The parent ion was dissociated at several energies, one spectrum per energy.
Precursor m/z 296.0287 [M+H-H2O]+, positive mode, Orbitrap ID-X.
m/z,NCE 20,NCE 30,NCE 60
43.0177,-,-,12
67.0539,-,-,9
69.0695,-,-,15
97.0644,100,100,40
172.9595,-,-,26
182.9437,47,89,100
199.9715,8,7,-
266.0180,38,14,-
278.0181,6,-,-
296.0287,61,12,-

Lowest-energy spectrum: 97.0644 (C6H9O+) on top. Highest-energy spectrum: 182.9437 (C7H4BrO+) on top.
Molecular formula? C13H16BrNO3. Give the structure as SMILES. C(NC(=O)c1cccc(Br)c1)C1(O)CCOCC1.
